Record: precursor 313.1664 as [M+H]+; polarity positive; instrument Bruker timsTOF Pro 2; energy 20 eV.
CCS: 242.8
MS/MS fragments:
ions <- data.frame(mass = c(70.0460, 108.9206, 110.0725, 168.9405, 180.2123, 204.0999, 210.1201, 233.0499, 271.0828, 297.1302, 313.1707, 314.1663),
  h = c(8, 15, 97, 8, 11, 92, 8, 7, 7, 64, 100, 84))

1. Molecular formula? C17H20N4O2
2. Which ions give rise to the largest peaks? 297.1302 C16H17N4O2+, 204.0999 C12H14NO2+
3. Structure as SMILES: Cc1cccc(NC(=O)C2CCC(=O)N(c3cnn(C)c3)C2)c1
